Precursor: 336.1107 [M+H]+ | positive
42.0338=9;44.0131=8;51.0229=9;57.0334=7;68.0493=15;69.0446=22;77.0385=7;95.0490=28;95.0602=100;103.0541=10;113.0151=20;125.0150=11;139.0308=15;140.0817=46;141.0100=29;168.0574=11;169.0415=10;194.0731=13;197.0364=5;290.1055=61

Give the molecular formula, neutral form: C16H18ClN3O3. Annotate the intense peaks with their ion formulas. 290.1055 C15H17ClN3O+, 194.0731 C11H13ClN+, 141.0100 C7H6ClO+, 140.0817 C6H10N3O+, 139.0308 C8H8Cl+, 113.0151 C6H6Cl+, 95.0602 C5H7N2+, 69.0446 C3H5N2+. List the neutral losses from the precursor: CH2O2 (formic acid (or H2O + CO)) to 290.1055. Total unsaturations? 9. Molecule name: 2-(4-chlorophenyl)-2-[2-(1H-pyrazol-1-yl)propanamido]butanoic acid. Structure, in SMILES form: CCC(NC(=O)C(C)n1cccn1)(C(=O)O)c1ccc(Cl)cc1. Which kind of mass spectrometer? Orbitrap ID-X, MSn scans merged into one pseudo-MS2. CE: merged NCE 20/30/40/60.
